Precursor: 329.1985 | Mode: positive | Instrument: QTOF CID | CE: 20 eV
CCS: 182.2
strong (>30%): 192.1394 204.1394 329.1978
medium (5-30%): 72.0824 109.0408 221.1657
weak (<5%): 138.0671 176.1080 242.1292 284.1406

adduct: [M+H]+
neutral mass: 328.1899
formula: C18H24N4O2
rdbe: 9
smiles: CCN1CCOC(CNC(=O)c2cn[nH]c2C)C1c1ccccc1
